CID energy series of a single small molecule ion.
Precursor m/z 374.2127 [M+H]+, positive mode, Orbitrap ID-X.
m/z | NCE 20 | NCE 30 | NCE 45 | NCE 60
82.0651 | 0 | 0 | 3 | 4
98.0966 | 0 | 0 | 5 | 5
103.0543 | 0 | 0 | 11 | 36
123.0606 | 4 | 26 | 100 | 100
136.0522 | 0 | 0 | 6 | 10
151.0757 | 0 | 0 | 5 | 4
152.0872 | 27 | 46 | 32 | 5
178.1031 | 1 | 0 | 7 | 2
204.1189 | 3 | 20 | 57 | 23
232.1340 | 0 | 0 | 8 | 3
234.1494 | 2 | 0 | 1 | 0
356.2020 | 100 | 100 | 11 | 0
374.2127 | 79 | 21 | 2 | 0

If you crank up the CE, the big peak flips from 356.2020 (C22H27FNO2+) to 123.0606 (C8H8F+).
1. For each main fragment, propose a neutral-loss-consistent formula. 356.2020 C22H27FNO2+, 204.1189 C13H15FN+, 152.0872 C9H11FN+, 123.0606 C8H8F+, 103.0543 C8H7+
2. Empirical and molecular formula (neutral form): C22H28FNO3
3. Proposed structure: O(C)c1cccc(C(O)C2CCN(CCc3ccc(F)cc3)CC2)c1OC
4. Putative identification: Volinanserin
